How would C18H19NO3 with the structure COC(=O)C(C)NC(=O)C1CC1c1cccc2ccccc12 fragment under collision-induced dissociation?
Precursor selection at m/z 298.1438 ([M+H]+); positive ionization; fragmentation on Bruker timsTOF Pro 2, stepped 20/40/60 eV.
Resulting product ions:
195.082 = 100
177.071 = 56
167.086 = 48
176.063 = 33
152.063 = 31
165.071 = 26
151.055 = 17
